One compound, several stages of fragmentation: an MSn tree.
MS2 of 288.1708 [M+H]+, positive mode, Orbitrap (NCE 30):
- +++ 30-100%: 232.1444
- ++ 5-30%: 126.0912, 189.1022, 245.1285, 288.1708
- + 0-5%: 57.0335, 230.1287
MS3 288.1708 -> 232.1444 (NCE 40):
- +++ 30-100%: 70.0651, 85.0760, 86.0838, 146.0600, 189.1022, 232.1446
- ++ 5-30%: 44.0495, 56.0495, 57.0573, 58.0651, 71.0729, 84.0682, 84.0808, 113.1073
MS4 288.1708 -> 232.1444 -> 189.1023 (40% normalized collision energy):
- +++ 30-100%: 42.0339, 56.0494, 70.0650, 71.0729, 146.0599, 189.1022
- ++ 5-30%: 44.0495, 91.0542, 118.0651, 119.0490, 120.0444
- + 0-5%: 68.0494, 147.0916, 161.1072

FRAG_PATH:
C16H22N3O2+ -(C3H4O)-> C13H18N3O+ -(C2H5N)-> C11H13N2O+
{"formula": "C16H21N3O2", "smiles": "CCC(=O)N1CCN(CCOc2ccccc2C#N)CC1"}
